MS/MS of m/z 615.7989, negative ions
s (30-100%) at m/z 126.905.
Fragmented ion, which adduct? [M+HCOO]-. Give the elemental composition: C11H12I3NO2. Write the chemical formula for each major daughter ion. 126.905 I-. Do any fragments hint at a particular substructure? 126.905 = iodide. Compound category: Phenylpropanoic acids. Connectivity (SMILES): CCC(Cc1c(I)cc(I)c(N)c1I)C(=O)O. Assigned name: Iopanoic acid. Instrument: Orbitrap ID-X, MSn scans merged into one pseudo-MS2. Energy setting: merged NCE 15/20/40/60.
